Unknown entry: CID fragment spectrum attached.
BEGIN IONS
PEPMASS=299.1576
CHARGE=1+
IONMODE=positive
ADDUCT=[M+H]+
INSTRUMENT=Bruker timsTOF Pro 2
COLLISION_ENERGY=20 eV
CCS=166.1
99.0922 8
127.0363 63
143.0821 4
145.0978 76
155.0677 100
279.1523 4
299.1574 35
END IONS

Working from [M+H]+: M = 299.1576 - 1.0073 = 298.1503 Da.
Of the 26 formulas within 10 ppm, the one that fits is C15H20F2N2O2 (+3.5 ppm, RDBE 6).
My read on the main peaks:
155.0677 C9H9F2+, loss of C6H12N2O2
145.0978 C6H13N2O2+, loss of C9H8F2
143.0821 C6H11N2O2+, loss of C9H10F2
127.0363 C7H5F2+, loss of C8H16N2O2
99.0922 C5H11N2+, loss of C10H10F2O2
These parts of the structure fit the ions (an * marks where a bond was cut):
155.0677 *C(CC)c1ccc(F)cc1F
145.0978 *N1CCN(CC(=O)O)CC1
143.0821 *N1CCN(CC(=O)O)CC1
127.0363 *C(*)c1ccc(F)cc1F
Pretty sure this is N1(CC(=O)O)CCN(C(CC)c2ccc(F)cc2F)CC1 - formula checks out as C15H20F2N2O2.
